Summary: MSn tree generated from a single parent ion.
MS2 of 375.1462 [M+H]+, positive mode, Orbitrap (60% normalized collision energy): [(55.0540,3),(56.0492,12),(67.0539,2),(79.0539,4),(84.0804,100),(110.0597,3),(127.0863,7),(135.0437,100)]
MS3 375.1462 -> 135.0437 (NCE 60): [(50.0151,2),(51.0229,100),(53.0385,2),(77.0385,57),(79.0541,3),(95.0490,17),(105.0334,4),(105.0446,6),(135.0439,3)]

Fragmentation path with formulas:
C18H20FN4O4+ -(C10H13FN4O2)-> C8H7O2+
Q: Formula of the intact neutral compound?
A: C18H19FN4O4
Q: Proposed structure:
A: O=C(NCc1ccc2c(c1)OCO2)N1CCCC(Oc2ncc(F)cn2)C1
